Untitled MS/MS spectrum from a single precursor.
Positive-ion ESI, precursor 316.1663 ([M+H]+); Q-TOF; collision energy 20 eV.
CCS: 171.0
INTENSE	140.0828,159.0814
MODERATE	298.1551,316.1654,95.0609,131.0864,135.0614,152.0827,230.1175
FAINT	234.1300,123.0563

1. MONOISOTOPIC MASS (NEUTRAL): 315.1583
2. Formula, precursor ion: C17H22N3O3+
3. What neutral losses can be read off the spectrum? H2O (water) to 298.1551
4. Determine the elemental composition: C17H21N3O3
5. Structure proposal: c1c(C)cccc1CC(CNC(=O)C(C)n1cccn1)C(=O)O
